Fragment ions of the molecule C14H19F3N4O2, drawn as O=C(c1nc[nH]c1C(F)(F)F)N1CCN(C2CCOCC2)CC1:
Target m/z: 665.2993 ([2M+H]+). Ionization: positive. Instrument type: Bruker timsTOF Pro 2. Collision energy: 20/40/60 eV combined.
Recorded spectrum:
**above 30% of base peak** 333.1535
**5-30%** 87.0921 171.1504
**below 5%** 209.0836 209.1192 229.0887
